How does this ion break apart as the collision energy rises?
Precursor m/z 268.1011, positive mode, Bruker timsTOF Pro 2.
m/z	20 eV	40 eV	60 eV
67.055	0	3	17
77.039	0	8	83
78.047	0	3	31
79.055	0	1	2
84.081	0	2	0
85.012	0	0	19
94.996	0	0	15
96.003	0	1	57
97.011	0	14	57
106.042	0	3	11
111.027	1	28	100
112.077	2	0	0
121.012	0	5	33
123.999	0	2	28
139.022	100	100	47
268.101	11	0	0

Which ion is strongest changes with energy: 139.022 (C7H7OS+) at the low end, 111.027 (C6H7S+) at the high end.
Which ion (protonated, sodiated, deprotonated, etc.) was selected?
[M+H]+
Which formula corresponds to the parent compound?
C13H17NO3S
Canonical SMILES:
CCc1ccsc1C(=O)N1CCC(C(=O)O)CC1
